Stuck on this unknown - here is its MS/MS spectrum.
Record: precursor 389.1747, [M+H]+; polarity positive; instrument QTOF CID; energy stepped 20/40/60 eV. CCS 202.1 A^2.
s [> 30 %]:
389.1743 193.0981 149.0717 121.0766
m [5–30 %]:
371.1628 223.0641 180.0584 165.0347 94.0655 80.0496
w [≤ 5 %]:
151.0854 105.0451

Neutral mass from [M+H]+: 389.1747 - 1.0073 = 388.1674 Da.
For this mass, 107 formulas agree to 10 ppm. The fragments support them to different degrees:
C16H26FN4O4P -0.4 ppm, 100%
C15H22F2N6O4 +0.9 ppm, 100%
C18H24N6O2S -1.9 ppm, 100%
C20H25ClN4O2 +2.1 ppm, 100%
C19H25N4O3P +2.6 ppm, 100%
C20H25ClN4O2 or C15H22F2N6O4? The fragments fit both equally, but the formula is C20H25ClN4O2 (+2.1 ppm, RDBE 10).
Explaining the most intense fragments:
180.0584 C10H11ClN+, loss of C10H15N3O2
149.0717 C8H9N2O+, loss of C12H17ClN2O
121.0766 C7H9N2+, loss of C13H17ClN2O2
94.0655 C6H8N+, loss of C14H18ClN3O2
80.0496 C5H6N+, loss of C15H20ClN3O2
Answer: C20H25ClN4O2, CC1Cc2c(nn(C)c2C(=O)N2CCC(c3ccc(Cl)cn3)CC2)C(C)O1
